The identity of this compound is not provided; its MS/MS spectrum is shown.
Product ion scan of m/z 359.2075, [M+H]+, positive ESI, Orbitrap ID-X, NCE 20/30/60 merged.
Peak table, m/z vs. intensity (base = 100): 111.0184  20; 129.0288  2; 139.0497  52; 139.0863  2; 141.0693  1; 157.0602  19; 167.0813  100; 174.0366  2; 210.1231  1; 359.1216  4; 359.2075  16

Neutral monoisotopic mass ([M+H]+): 359.2075 - 1.0073 = 358.2002 Da
23 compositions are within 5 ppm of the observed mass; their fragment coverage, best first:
C19H26N4O3 -0.7 ppm, 99%
C16H27FN4O4 -3.9 ppm, 98%
C13H27N8O2P +2.1 ppm, 88%
C12H23FN10O2 +3.6 ppm, 88%
C14H27ClN8O +1.6 ppm, 87%
Coverage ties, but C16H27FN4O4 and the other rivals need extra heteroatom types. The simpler C19H26N4O3 is right (-0.7 ppm; RDBE 9).
Observed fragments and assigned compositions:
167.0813 C8H11N2O2+, loss of C11H16N2O
139.0497 C6H7N2O2+, loss of C13H20N2O
In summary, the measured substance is CCOc1nn(CC)cc1C(=O)N1CCN(c2ccccc2OC)CC1, of composition C19H26N4O3.
